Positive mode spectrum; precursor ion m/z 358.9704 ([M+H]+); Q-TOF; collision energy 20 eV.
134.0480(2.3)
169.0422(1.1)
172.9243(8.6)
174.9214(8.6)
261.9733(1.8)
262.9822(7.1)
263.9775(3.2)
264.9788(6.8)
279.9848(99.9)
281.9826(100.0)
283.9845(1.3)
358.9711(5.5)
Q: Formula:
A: C12H11BrN2O4S
Q: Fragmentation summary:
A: 279.9848 C11H9BrN2O2+; 262.9822 C11H8BrN2O+; 172.9243 C5H2BrO2+
Q: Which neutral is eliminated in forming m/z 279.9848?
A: CH3O2S
Q: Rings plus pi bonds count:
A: 8
Q: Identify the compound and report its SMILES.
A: CS(=O)(=O)Nc1ccccc1NC(=O)c1ccc(Br)o1
Q: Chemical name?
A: 5-bromo-N-(2-methanesulfonamidophenyl)furan-2-carboxamide
